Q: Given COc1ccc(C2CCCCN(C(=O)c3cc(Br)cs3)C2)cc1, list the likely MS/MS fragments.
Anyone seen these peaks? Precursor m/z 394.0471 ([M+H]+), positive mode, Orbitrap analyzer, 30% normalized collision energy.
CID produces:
81.070 -> 22 C6H9+
121.065 -> 89 C8H9O+
188.900 -> 100 C5H2BrOS+
189.127 -> 8 C13H17O+
205.927 -> 6 C5H5BrNOS+
217.927 -> 17 C6H5BrNOS+
285.990 -> 18 C11H13BrNOS+
394.046 -> 8 C18H21BrNO2S+
